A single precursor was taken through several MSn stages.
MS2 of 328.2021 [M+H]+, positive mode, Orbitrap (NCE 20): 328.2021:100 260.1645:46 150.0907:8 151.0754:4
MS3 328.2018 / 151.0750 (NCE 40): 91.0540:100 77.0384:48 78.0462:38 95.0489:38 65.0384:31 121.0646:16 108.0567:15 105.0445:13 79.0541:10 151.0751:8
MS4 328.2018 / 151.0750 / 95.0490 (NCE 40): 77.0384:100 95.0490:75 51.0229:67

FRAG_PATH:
C19H26N3O2+, minus C10H15N3 gives C9H11O2+, minus C3H4O gives C6H7O+
- Formula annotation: C19H25N3O2
- Deduced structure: C12CCC(CC(n3cccn3)C1)N2Cc1cc(OC)cc(OC)c1
